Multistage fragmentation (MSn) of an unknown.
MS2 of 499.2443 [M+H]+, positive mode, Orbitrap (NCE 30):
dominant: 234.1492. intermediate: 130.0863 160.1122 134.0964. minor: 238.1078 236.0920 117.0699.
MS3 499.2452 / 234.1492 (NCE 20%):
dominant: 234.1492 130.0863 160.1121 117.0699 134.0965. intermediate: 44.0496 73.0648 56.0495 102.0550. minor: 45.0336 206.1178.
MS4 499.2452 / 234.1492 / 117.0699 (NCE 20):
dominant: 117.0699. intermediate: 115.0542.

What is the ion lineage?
C27H35N2O7+, minus C13H15NO5 gives C14H20NO2+, minus C5H11NO2 gives C9H9+
Determine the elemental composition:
C27H34N2O7
Top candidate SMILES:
CCOC(=O)C(CCc1ccccc1)NC(C)C(=O)N1Cc2cc(OC)c(OC)cc2CC1C(=O)O
Chemical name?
Moexipril
